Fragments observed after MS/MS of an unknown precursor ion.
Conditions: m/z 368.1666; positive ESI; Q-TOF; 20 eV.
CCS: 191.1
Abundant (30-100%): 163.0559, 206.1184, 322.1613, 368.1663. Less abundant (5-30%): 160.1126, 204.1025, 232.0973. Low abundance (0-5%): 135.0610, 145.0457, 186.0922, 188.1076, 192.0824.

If [M+H]+ is correct, the neutral compound is 368.1666 - 1.0073 = 367.1593 Da.
63 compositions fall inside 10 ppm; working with C22H22FNO3 (+2.6 ppm; RDBE 12).
Fragments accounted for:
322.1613 C21H21FNO+, loss of formic acid (or H2O + CO) (CH2O2)
232.0973 C13H14NO3+, loss of C9H9F
163.0559 C10H8FO+, loss of C12H15NO2
160.1126 C11H14N+, loss of C11H9FO3
Annotated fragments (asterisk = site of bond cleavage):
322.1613 *C1(c2ccccc2)CCN(C(=O)C2CC2c2ccc(F)cc2)CC1
232.0973 *C(=O)N1CCC(C(=O)O)(c2ccccc2)CC1
163.0559 *C(=O)C1CC1c1ccc(F)cc1
160.1126 *N1CCC(*)(c2ccccc2)CC1
These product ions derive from O=C(C1CC1c1ccc(F)cc1)N1CCC(C(=O)O)(c2ccccc2)CC1, molecular formula C22H22FNO3.
